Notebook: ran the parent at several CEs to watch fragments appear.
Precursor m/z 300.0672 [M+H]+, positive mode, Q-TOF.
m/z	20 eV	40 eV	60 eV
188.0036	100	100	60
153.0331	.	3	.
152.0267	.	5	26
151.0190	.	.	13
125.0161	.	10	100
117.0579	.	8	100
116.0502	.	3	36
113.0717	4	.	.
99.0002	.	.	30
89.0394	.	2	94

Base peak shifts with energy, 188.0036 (C8H8Cl2N+) first, then 117.0579 (C8H7N+) at the top of the ramp.
{"fragments": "188.0036 C8H8Cl2N+; 152.0267 C8H7ClN+; 125.0161 C7H6Cl+; 117.0579 C8H7N+; 116.0502 C8H6N+; 89.0394 C7H5+", "formula": "C13H15Cl2N3O", "smiles": "Cc1ccc(Cl)c(NCc2nc(C(C)C)no2)c1Cl"}
